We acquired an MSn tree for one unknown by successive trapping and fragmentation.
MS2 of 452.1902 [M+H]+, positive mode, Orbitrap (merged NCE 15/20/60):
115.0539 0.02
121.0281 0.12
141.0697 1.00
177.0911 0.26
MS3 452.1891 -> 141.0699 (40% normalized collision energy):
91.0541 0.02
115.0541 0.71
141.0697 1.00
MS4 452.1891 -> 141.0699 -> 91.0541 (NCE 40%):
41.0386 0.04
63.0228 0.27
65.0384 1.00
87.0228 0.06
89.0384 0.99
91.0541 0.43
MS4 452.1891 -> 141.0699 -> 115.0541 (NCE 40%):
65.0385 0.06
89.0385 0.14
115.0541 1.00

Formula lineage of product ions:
C26H30NO4S+ -(C15H21NO4S)-> C11H9+ -(C4H2)-> C7H7+
C26H30NO4S+ -(C15H21NO4S)-> C11H9+ -(C2H2)-> C9H7+
Q: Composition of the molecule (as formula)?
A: C26H29NO4S
Q: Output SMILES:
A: CC(C)COc1ccc(C(=O)N(Cc2cccc3ccccc23)C2CCS(=O)(=O)C2)cc1
